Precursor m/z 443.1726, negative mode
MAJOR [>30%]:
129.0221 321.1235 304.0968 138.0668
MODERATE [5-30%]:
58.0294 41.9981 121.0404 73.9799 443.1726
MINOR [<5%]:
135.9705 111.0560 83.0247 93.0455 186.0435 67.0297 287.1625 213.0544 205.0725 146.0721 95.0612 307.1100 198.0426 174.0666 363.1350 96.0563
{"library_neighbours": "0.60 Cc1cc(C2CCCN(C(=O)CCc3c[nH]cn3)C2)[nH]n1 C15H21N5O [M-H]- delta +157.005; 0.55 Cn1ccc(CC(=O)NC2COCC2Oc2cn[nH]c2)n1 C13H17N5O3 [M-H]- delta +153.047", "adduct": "[M-H]-", "formula": "C20H25ClN8O2", "fragments": "321.1235 C14H18ClN6O-; 304.0968 C14H15ClN5O-; 138.0668 C6H8N3O-; 129.0221 C5H6ClN2-; 121.0404 C6H5N2O-; 93.0455 C5H5N2-; 58.0294 C2H4NO-; 41.9981 CNO-", "smiles": "c1(Cl)c(CC)n[nH]c1C(=O)N1CC(NC(=O)CCc2cn[nH]c2)C(c2cnn(C)c2)C1", "instrument": "Orbitrap ID-X", "collision_energy": "45% (normalized)"}
